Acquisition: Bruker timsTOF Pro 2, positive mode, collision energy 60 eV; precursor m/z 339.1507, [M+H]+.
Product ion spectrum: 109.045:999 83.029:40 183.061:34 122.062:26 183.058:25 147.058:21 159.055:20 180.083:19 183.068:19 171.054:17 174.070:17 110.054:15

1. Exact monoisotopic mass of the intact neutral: 338.1442
2. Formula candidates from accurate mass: C14H27ClN2O3S (+1.0 ppm), C10H17F3N8O2 (+2.3 ppm), C17H20F2N2O3 (-2.3 ppm), C13H24FN2O5P (+8.1 ppm); 51 CHNOPSFCl formulas within 10 ppm
3. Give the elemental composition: C17H20F2N2O3
4. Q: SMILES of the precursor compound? C1CC=CCC1CNC(=O)C(=O)Nc1c(C)cccc1OC(F)F
